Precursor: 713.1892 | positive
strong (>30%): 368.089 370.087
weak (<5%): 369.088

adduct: [2M+Na]+
formula: C16H16ClN5O2
instrument: Bruker timsTOF Pro 2
collision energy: 20 eV
ccs: 245.9
